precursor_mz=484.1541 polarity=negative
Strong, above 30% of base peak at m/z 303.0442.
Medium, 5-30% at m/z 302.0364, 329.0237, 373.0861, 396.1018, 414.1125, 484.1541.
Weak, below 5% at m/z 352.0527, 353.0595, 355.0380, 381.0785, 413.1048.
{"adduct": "[M-H]-", "formula": "C24H25ClFN5O3", "name": "Afatinib", "smiles": "CN(C)CC=CC(=O)Nc1cc2c(Nc3ccc(F)c(Cl)c3)ncnc2cc1OC1CCOC1", "instrument": "Orbitrap ID-X", "collision_energy": "30% (normalized)"}
